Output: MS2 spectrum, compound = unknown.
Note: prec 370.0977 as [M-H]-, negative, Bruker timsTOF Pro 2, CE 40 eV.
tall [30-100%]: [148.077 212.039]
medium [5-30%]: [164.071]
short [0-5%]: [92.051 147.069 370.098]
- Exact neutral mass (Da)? 371.1052
- Which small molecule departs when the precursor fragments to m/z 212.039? C8H6N4
- From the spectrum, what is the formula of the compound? C17H17N5O3S
- Tentative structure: CCC(=O)Nc1ccc(S(=O)(=O)Nc2cc(-c3ccncc3)n[nH]2)cc1
